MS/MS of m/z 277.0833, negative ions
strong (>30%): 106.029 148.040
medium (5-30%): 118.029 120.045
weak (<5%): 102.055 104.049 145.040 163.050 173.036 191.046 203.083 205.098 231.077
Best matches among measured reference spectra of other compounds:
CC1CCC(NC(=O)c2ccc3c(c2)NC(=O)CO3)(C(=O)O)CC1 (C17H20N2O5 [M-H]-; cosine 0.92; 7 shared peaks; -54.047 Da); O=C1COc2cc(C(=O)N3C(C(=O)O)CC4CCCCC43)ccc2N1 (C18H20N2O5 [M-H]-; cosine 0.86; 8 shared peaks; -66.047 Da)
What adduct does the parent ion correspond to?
[M-H]-
Possible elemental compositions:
C12H20FO2PS (0.0 ppm), C19H12F2 (-0.5 ppm), C13H14N2O5 (+1.1 ppm), C8H15ClF4N4 (-5.6 ppm); 30 CHNOPSFCl formulas within 10 ppm
Chemical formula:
C13H14N2O5
Candidate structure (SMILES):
O=C(O)CCCNC(=O)c1ccc2c(c1)OCC(=O)N2
Record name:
4-[(3-oxo-3,4-dihydro-2H-1,4-benzoxazin-7-yl)formamido]butanoic acid
Instrument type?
Bruker timsTOF Pro 2
CE:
40 eV
CCS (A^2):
168.7
